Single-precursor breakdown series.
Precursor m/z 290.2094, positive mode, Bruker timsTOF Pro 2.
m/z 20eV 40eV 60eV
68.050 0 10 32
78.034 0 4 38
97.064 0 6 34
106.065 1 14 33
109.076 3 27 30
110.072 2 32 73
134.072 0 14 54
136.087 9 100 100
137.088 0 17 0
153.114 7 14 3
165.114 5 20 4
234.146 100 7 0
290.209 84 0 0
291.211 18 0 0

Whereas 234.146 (C10H16N7+) is the most intense fragment under gentle conditions, 136.087 (C7H10N3+) prevails under harsh ones.
- Adduct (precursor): [M+H]+
- Which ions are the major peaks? 234.146 C10H16N7+, 165.114 C8H13N4+, 153.114 C7H13N4+, 136.087 C7H10N3+, 134.072 C7H8N3+, 110.072 C5H8N3+, 109.076 C6H9N2+, 97.064 C4H7N3+
- Based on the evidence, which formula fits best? C14H23N7
- SMILES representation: Cc1nc2n(n1)CC(NCc1cn(C(C)(C)C)nn1)CC2
